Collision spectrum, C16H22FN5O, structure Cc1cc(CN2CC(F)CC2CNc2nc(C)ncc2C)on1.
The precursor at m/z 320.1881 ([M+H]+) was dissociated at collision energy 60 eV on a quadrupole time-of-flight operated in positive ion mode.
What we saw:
{96.0454;100% "C5H6NO+"|114.0725;29% "C6H9FN+"|94.0664;24%|108.0690;17%|124.0880;16%|107.0623;15%|80.0504;11%|102.0723;10% "C5H9FN+"|82.0663;8% "C5H8N+"|106.0660;7%|136.0877;7%|148.0881;7%}
